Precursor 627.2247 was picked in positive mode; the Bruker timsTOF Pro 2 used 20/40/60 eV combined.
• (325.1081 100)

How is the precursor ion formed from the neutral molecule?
[2M+Na]+
Q: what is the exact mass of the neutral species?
302.1179
What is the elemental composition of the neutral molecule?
C15H15FN4O2
